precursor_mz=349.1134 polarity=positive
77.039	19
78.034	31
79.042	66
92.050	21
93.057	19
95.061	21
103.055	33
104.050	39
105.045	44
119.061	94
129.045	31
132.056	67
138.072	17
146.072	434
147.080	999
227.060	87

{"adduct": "[M+H]+", "formula": "C16H17FN4O2S", "fragments": "227.060 C8H11N4O2S+; 132.056 C7H6N3+; 104.050 C7H6N+", "smiles": "Cc1nn(C)c2ncc(S(=O)(=O)NC(C)c3cccc(F)c3)cc12", "instrument": "Bruker timsTOF Pro 2", "collision_energy": "60 eV", "ccs": "172.4"}
